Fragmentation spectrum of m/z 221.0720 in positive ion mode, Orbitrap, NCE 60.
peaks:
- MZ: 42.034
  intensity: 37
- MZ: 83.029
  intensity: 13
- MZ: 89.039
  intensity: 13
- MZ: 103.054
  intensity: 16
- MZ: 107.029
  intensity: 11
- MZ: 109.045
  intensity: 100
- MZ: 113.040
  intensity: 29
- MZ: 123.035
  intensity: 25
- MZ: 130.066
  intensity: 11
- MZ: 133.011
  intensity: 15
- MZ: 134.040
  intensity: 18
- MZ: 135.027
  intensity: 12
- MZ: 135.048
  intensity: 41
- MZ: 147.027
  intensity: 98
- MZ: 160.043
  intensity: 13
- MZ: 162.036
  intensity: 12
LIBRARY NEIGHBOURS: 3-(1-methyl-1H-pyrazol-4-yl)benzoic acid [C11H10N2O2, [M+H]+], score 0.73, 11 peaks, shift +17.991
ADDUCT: [M+H]+
NEUTRAL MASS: 220.0648
FORMULA: C11H9FN2O2
SMILES: c1ccc(F)cc1-n1cc(C(=O)O)c(C)n1
NAME: 1-(3-fluorophenyl)-3-methyl-1H-pyrazole-4-carboxylic acid
